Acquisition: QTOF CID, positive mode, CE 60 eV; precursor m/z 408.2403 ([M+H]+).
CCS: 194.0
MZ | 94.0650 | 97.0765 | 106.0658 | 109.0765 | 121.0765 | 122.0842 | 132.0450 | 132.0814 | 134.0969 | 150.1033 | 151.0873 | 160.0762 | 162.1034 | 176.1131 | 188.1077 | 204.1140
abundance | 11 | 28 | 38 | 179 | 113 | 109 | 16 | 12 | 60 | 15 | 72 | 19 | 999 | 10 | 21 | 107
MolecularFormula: C23H29N5O2
Give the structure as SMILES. Cc1nn(CCC#N)c(C)c1CCC(=O)NCCC(=O)N1CCCc2ccccc21
